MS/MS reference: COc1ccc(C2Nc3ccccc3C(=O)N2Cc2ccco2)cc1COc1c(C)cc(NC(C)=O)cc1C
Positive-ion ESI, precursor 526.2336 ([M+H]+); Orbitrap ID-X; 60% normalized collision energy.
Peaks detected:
53.0385  11.6 <C4H5+>
81.0333  94.7 <C5H5O+>
120.0569  24.6 <C8H8O+>
147.0552  11.2 <C8H7N2O+>
194.0964  32.1 <C14H12N+>
208.0758  21.1 <C14H10NO+>
220.0759  16.6 <C15H10NO+>
222.0916  100.0 <C15H12NO+>
223.0993  35.8 <C15H13NO+>
235.0628  11.4 <C15H9NO2+>
250.0864  46.7 <C16H12NO2+>
251.0941  51.8 <C16H13NO2+>
